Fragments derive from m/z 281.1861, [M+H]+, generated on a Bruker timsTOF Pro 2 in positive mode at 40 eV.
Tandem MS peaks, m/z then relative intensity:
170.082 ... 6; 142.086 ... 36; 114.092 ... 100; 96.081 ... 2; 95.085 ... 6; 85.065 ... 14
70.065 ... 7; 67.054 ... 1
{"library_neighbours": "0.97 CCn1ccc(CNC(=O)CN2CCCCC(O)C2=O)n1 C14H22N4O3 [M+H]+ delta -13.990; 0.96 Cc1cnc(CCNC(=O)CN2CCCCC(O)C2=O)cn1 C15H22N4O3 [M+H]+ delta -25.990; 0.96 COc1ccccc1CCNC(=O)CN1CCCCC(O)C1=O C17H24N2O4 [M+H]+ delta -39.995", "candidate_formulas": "C15H24N2O3 (+0.5 ppm), C10H25ClN6O (+3.5 ppm), C9H25N6O2P (+4.2 ppm), C8H21FN8O2 (+6.0 ppm); 13 CHNOPSFCl formulas within 10 ppm", "formula": "C15H24N2O3", "precursor_ion": "C15H25N2O3+", "fragments": "142.086 C7H12NO2+, 114.092 C6H12NO+, 85.065 C5H9O+", "groups": "amide; lactam; alcohol", "name": "N-[(cyclohex-1-en-1-yl)methyl]-2-(3-hydroxy-2-oxoazepan-1-yl)acetamide", "smiles": "O=C(CN1CCCCC(O)C1=O)NCC1=CCCCC1"}
